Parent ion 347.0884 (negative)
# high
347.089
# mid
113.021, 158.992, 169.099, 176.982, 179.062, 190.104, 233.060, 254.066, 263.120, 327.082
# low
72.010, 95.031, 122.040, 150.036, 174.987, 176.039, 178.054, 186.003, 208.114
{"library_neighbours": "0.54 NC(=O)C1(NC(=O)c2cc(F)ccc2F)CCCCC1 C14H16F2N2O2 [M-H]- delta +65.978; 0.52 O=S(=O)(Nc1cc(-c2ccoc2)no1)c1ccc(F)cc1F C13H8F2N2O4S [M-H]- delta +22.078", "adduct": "[M-H]-", "formula": "C14H18F2N2O4S", "precursor_ion": "C14H17F2N2O4S-", "name": "2-(2,6-difluorobenzenesulfonamido)-N-[(1-hydroxycyclopentyl)methyl]acetamide", "smiles": "O=C(CNS(=O)(=O)c1c(F)cccc1F)NCC1(O)CCCC1", "instrument": "Bruker timsTOF Pro 2", "collision_energy": "20 eV", "ccs": "176.6"}
